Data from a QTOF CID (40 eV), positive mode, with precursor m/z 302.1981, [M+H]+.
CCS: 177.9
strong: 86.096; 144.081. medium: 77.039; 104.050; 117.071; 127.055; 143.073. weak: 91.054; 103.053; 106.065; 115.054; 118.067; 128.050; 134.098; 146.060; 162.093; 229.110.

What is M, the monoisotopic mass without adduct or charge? 301.1903
Q: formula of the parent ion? C16H24N5O+
Which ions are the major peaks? 86.096 C5H12N+, 77.039 C6H5+
Annotation, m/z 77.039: C6H5+
From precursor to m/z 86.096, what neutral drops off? C11H12N4O
Which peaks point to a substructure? 77.039 = phenyl
Chemical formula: C16H23N5O
Note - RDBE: 8
Please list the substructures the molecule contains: amide, tertiary amine, benzene ring
Structure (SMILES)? CC(NC(=O)CN(C)C(C)C)c1cn(-c2ccccc2)nn1
Name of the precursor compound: 2-[methyl(propan-2-yl)amino]-N-[1-(1-phenyl-1H-1,2,3-triazol-4-yl)ethyl]acetamide
